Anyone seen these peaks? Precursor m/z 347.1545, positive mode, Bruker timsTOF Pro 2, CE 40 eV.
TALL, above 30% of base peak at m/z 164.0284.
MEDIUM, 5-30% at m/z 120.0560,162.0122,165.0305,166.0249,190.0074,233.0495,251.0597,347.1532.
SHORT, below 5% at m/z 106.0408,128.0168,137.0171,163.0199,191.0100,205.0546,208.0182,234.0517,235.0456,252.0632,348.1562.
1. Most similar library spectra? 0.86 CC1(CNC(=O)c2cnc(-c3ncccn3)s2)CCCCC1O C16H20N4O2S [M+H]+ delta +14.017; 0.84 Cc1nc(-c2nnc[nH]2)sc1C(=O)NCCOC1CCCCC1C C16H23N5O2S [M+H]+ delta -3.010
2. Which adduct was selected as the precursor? [M+H]+
3. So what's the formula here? C17H22N4O2S
4. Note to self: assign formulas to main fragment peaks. 251.0597 C10H11N4O2S+; 233.0495 C10H9N4OS+; 190.0074 C8H4N3OS+; 164.0284 C7H6N3S+; 162.0122 C7H4N3S+
5. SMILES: c1(-c2ncc(C(=O)NCCOC3CCCCC3C)s2)ncccn1
6. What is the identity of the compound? N-{2-[(2-methylcyclohexyl)oxy]ethyl}-2-(pyrimidin-2-yl)-1,3-thiazole-5-carboxamide
